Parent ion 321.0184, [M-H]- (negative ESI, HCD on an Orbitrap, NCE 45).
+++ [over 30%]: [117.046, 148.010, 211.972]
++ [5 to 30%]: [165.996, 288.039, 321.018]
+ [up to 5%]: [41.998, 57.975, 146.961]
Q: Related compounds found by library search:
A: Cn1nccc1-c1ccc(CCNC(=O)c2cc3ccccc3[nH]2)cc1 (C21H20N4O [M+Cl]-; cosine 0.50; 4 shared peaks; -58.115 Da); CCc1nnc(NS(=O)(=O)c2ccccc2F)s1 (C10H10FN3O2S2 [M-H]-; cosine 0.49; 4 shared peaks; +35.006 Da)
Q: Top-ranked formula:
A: C14H11FN2O2S2
Q: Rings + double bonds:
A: 10
Q: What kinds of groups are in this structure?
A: aniline nitrogen, sulfonamide, thioether, benzene ring, aryl fluoride
Q: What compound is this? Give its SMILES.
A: O=S1(=O)N=C(SCc2ccc(F)cc2)Nc2ccccc21
